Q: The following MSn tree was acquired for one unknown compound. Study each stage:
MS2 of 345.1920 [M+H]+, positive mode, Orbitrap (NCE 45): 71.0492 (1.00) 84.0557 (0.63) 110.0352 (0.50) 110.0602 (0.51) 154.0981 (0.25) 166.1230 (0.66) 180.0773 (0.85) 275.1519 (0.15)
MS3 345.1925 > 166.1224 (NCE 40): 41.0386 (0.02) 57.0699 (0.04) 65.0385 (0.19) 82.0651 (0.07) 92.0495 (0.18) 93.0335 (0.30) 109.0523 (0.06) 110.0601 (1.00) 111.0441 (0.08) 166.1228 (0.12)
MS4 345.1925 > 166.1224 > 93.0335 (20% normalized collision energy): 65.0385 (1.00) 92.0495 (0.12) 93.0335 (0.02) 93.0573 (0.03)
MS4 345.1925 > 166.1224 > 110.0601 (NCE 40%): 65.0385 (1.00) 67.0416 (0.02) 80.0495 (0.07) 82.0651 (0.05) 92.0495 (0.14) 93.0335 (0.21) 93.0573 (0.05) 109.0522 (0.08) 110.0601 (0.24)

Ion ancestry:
C18H25N4O3+ -(C8H9N3O2)-> C10H16NO+ -(C4H11N)-> C6H5O+
C18H25N4O3+ -(C8H9N3O2)-> C10H16NO+ -(C4H8)-> C6H8NO+
Question: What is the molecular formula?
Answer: C18H24N4O3
Question: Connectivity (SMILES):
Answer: CCCCOc1ccc(NC(=O)Nc2cnn(C3CCOC3)c2)cc1
